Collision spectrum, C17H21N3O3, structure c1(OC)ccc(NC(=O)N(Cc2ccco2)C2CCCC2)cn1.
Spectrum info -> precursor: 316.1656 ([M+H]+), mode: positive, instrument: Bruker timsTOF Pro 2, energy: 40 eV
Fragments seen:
(81.0336, 55)(C5H5O+)  (108.0326, 30)(C5H4N2O+)  (119.0246, 82)(C6H3N2O+)  (136.0273, 215)(C6H4N2O2+)  (151.0510, 999)(C7H7N2O2+)
Collision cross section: 178.6
